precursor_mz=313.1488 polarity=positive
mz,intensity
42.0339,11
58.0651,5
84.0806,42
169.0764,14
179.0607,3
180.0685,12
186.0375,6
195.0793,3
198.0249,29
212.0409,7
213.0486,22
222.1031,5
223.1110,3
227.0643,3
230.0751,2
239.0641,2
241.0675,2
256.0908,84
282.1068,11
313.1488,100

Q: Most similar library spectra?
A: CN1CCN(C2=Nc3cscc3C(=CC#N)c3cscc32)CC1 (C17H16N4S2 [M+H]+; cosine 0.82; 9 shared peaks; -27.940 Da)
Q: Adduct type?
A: [M+H]+
Q: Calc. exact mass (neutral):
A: 312.1409
Q: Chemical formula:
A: C17H20N4S
Q: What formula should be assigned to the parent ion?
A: C17H21N4S+
Q: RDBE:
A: 10
Q: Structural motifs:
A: tertiary amine, aniline nitrogen, benzene ring, piperazine, thiophene
Q: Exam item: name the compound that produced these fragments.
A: olanzapine
Q: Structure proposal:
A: Cc1cc2c(s1)Nc1ccccc1N=C2N1CCN(C)CC1
Q: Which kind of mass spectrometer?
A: Orbitrap ID-X
Q: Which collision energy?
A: merged NCE 20/45/60
